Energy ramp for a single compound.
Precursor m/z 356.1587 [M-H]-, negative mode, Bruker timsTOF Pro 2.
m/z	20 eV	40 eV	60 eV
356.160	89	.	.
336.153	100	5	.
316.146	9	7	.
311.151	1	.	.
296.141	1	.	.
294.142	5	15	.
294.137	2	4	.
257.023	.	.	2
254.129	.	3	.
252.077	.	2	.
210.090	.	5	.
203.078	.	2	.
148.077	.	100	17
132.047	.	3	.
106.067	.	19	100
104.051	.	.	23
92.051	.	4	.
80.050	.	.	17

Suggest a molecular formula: C17H22F3N3O2. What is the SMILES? CC(=O)Nc1ccc(C)c(C(=O)NCC2CCN(CC(F)(F)F)C2)c1.
